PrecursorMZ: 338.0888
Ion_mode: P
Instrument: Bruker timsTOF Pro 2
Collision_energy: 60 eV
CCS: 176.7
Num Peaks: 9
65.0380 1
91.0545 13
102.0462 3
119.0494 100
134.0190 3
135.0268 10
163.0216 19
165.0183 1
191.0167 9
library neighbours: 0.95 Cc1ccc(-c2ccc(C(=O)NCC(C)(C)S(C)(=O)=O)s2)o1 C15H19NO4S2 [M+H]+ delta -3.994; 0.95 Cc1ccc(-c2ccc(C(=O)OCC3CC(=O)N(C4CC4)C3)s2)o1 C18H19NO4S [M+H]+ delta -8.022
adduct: [M+H]+
formula: C16H19NO3S2
smiles: Cc1ccc(-c2ccc(C(=O)N3CCS(=O)C(C)(C)C3)s2)o1
